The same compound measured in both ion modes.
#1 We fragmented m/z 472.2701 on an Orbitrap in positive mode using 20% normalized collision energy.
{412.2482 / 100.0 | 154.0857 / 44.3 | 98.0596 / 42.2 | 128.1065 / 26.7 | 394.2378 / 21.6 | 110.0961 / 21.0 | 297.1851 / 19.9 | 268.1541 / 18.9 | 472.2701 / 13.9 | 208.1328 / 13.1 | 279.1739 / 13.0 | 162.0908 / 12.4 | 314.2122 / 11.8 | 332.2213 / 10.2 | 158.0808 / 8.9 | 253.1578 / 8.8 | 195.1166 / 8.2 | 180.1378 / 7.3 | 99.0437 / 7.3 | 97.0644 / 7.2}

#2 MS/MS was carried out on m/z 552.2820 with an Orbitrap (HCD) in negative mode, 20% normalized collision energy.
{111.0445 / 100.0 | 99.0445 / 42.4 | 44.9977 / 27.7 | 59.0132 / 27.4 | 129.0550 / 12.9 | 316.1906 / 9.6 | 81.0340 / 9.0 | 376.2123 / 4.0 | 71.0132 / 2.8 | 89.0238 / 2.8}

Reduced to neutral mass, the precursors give 507.2840 from 472.2701 as [M+H-2H2O]+, 507.2838 from 552.2820 as [M+HCOO]-.
Formula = C27H41NO8
Fragments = from the [M+H-2H2O]+ precursor, 412.2482 C25H34NO4+, 394.2378 C25H32NO3+, 154.0857 C8H12NO2+, 128.1065 C7H14NO+, 98.0596 C5H8NO+
Class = Lipids and lipid-like molecules / Fatty Acyls
Np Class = Fatty acids / Fatty amides
Smiles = CC(=O)OC(C)C=CC(=O)NC1CC(C)C(CC=C(C)C=CC2OC(C)(O)CC3(CO3)C2O)OC1C
